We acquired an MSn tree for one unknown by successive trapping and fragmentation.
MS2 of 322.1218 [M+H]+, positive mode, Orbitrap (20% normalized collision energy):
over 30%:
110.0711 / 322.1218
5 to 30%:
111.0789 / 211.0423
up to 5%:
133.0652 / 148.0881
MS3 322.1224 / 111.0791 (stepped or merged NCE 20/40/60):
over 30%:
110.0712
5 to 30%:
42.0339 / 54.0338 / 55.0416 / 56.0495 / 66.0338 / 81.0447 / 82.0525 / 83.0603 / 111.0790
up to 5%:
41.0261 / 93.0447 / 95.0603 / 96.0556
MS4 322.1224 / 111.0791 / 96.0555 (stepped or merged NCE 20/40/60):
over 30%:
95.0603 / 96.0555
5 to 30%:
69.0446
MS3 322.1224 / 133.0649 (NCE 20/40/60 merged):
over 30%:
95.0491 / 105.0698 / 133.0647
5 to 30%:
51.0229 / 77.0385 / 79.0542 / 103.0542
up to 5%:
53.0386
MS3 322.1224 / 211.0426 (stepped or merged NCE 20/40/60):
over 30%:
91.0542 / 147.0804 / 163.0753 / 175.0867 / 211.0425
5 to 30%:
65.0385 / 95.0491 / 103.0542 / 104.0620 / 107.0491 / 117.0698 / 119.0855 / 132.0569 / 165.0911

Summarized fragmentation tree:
C15H20N3O3S+, minus C10H11O3S gives C5H9N3+, minus CH3 gives C4H6N3+
C15H20N3O3S+, minus C6H11N3O2S gives C9H9O+
C15H20N3O3S+, minus C5H9N3 gives C10H11O3S+
{"formula": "C15H19N3O3S", "smiles": "CN(c1ccn(C)n1)S(=O)(=O)c1ccc2c(c1)CC(C)(C)O2"}
